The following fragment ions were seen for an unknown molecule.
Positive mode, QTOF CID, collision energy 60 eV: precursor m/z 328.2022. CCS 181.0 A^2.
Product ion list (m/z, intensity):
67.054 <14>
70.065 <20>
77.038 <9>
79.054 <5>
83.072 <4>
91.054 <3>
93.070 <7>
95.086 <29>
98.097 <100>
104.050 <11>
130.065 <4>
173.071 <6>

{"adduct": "[M+H]+", "formula": "C19H25N3O2", "smiles": "o1c(C2CCCCN2C(=O)CN(CC)C2CC2)nc2ccccc12"}
